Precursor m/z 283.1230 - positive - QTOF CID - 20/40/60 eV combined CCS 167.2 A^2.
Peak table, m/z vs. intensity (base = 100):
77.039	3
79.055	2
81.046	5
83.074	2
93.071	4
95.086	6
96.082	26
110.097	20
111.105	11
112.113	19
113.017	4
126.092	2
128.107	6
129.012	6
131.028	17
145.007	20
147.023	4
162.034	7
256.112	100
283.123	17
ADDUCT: [M+H]+
NEUTRAL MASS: 282.1150
PRECURSOR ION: C12H19N4O2S+
FRAGMENTS: 256.112 C11H18N3O2S+, 145.007 C4H5N2O2S+, 112.113 C7H14N+, 110.097 C7H12N+, 96.082 C6H10N+
FORMULA: C12H18N4O2S
RDBE: 6
SMILES: Cc1ncc(S(=O)(=O)NC2(C#N)CCCC(C)C2)[nH]1
